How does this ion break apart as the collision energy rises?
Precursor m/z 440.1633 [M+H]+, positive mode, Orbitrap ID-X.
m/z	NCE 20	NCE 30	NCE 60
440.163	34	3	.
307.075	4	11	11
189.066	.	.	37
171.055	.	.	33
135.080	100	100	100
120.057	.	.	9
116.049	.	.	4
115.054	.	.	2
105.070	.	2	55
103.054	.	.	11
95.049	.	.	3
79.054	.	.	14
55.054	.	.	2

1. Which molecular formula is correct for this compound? C23H25N3O4S
2. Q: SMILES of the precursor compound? COc1ccc(CCNC(=O)c2cc(-c3ccccc3)n(C3CCS(=O)(=O)C3)n2)cc1
